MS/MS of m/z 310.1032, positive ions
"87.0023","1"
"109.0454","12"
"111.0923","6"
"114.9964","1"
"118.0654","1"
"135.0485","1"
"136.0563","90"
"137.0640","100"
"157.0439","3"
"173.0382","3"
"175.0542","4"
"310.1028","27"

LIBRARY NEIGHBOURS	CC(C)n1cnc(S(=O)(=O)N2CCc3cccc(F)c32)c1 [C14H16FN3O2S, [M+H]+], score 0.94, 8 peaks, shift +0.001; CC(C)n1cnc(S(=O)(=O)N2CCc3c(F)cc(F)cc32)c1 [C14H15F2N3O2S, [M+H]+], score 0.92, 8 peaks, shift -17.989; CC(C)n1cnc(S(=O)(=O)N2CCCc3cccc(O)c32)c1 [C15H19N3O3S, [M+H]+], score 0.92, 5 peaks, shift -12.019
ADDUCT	[M+H]+
FORMULA	C14H16FN3O2S
PRECURSOR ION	C14H17FN3O2S+
FRAGMENTS	136.0563 C8H7FN+, 111.0923 C6H11N2+, 109.0454 C7H6F+
DIAGNOSTIC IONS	109.0454 = fluorobenzyl
SMILES	CC(C)n1cnc(S(=O)(=O)N2CCc3c(F)cccc32)c1
INSTRUMENT	Bruker timsTOF Pro 2
COLLISION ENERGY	stepped 20/40/60 eV
